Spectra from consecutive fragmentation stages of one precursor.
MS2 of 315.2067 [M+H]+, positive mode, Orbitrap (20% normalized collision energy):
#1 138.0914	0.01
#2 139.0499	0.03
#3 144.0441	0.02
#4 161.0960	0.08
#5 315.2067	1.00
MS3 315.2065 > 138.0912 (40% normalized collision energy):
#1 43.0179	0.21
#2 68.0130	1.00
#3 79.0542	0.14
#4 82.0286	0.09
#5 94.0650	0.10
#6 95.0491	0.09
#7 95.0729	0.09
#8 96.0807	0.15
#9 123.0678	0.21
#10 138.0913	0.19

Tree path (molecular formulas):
C19H27N2O2+ -(C11H15NO)-> C8H12NO+
1. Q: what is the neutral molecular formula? C19H26N2O2
2. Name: 4-tert-butyl-N'-(5,5-dimethyl-3-oxo-1-cyclohexen-1-yl)benzohydrazide
3. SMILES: CC1(C)CC(=O)C=C(NNC(=O)c2ccc(C(C)(C)C)cc2)C1
